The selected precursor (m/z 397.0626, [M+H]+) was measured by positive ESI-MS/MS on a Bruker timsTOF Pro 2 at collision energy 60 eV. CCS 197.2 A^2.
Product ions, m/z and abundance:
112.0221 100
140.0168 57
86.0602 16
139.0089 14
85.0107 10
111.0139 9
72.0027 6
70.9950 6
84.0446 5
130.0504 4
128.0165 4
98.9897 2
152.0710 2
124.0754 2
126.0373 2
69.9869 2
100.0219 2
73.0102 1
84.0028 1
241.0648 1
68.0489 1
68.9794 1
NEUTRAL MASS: 396.0547
PRECURSOR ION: C17H18ClN2O5S+
FORMULA: C17H17ClN2O5S
RDBE: 10
SMILES: Cc1nc(COc2ccc(Cl)cc2)sc1C(=O)N1CCOCC1C(=O)O
